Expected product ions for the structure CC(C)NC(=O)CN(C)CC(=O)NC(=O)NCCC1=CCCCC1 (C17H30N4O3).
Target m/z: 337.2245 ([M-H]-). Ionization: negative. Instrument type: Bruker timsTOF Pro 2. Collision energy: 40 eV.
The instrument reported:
mz,intensity
85.042,26
100.077,91
127.087,77
168.115,5
186.125,100
CCS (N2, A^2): 187.3
